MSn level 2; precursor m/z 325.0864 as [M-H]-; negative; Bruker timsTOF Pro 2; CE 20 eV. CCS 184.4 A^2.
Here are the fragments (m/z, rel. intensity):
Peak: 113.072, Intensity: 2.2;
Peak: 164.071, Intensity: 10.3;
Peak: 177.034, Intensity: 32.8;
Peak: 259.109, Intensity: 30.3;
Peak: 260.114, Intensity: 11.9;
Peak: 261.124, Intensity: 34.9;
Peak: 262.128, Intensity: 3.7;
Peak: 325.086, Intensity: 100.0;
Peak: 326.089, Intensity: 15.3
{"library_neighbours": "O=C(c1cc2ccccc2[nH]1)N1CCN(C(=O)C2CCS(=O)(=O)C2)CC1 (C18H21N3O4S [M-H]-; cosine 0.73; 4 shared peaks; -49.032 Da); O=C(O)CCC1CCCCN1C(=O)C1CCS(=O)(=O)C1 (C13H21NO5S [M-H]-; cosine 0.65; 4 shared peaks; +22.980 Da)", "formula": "C14H18N2O5S", "fragments": "261.124 C14H17N2O3-, 259.109 C14H15N2O3-, 164.071 C9H10NO2-", "smiles": "S1(=O)(=O)CCCN1CC(=O)NC(CC(=O)O)c1ccccc1"}
